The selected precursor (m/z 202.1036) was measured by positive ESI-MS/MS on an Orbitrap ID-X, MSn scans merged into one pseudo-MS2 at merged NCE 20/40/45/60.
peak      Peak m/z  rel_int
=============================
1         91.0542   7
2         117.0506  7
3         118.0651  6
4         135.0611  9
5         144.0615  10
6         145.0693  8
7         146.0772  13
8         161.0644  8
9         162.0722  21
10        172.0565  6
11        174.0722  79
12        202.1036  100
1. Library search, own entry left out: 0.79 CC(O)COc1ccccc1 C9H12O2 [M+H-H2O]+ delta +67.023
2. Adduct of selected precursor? [M+H-2H2O]+
3. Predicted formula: C11H16BNO4
4. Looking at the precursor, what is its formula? C11H13BNO2+
5. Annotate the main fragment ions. 174.0722 C9H9BNO2+; 162.0722 C8H9BNO2+; 161.0644 C8H8BNO2+; 146.0772 C8H9BNO+; 145.0693 C8H8BNO+; 144.0615 C8H7BNO+; 135.0611 C7H8BO2+; 117.0506 C7H6BO+
6. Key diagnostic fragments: 91.0542 = benzyl/tropylium
7. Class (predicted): Benzenoids > Phenol ethers
8. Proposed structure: NCC1OB(O)c2c(OCCCO)cccc21
9. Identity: Epetraborole
